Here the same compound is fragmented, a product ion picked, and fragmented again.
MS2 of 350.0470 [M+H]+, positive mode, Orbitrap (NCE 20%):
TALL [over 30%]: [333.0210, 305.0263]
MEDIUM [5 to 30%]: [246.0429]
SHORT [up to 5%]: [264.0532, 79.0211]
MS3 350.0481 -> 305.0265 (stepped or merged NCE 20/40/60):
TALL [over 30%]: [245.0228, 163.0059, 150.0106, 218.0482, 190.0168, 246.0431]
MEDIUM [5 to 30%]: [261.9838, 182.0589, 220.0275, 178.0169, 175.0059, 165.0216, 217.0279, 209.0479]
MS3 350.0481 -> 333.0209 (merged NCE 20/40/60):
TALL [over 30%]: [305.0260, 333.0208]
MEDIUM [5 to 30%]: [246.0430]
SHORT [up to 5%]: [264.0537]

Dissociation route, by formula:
C14H13ClN5O2S+ -(CH3NO)-> C13H10ClN4OS+
C14H13ClN5O2S+ -(H3N)-> C14H10ClN4O2S+
Elemental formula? C14H12ClN5O2S. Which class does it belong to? Azoles / Pyrazoles. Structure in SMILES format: CC(Sc1nc2c(cnn2-c2cccc(Cl)c2)c(=O)[nH]1)C(N)=O. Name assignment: HS38.
